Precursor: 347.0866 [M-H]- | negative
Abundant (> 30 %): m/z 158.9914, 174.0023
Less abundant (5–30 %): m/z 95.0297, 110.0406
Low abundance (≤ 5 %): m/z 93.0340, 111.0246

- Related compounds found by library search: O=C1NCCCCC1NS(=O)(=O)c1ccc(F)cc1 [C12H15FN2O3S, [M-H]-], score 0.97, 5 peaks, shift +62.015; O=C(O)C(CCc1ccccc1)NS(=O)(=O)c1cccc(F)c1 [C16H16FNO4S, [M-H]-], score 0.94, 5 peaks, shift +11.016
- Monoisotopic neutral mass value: 348.0944
- Which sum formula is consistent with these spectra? C17H17FN2O3S
- Fragment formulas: 95.0297 C6H4F-
- What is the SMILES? O=C1CCC(NS(=O)(=O)c2ccc(F)cc2)C(c2ccccc2)N1
- Proposed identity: rac-4-fluoro-N-[(2R,3S)-6-oxo-2-phenylpiperidin-3-yl]benzene-1-sulfonamide
- Instrument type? Orbitrap ID-X
- Collision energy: NCE 45%
